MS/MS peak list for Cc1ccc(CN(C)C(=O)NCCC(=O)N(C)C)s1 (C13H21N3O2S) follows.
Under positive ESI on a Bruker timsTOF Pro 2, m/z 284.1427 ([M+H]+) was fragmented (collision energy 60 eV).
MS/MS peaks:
**big peaks (over 30%)** 77.039	111.027 [C6H7S+]
**mid-size peaks (5 to 30%)** 67.054	72.044 [C3H6NO+]	78.046	100.076 [C5H10NO+]	113.022
**small peaks (up to 5%)** 70.994	85.011 [C4H5S+]
Collision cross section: 164.1
